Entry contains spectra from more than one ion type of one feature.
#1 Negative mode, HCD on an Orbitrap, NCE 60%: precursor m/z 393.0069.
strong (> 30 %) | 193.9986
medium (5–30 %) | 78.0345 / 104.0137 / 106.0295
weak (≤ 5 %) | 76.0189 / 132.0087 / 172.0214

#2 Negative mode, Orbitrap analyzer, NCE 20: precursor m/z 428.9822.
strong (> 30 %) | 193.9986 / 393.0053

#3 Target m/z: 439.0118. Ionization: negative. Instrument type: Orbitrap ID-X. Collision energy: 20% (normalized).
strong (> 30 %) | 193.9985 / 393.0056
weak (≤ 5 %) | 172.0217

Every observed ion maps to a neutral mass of 394.0142 from 393.0069 as [M-H]-, 394.0128 from 428.9822 as [M+Cl]-, 394.0136 from 439.0118 as [M+HCOO]-.
Q: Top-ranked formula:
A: C15H8ClF5N2O3
Q: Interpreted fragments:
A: from the [M+HCOO]- precursor, 393.0056 C15H7ClF5N2O3-; 193.9985 C7H4ClF3N-
Q: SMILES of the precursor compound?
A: O=C(Nc1ccc2c(c1)OC(F)(F)O2)Nc1ccc(Cl)c(C(F)(F)F)c1
